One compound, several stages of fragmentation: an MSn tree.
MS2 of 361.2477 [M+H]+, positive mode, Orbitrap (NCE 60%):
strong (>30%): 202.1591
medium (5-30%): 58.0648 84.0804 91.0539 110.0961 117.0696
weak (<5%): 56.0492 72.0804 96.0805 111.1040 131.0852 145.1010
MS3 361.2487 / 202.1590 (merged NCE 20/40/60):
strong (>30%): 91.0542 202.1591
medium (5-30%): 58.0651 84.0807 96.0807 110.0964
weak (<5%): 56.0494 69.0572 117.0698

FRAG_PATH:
C21H33N2O3+, minus C7H13NO3 gives C14H20N+
formula: C21H32N2O3
smiles: CCC(C)C(NC(=O)C(C)N1CCC(Cc2ccccc2)CC1)C(=O)O
